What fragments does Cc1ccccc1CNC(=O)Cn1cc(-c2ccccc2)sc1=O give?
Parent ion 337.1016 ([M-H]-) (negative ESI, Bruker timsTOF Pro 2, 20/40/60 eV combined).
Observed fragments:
dominant, above 30% of base peak:
173.072,337.102
intermediate, 5-30%:
116.051,162.038,176.019,190.033,277.134
minor, below 5%:
130.065,133.012,160.022,189.025
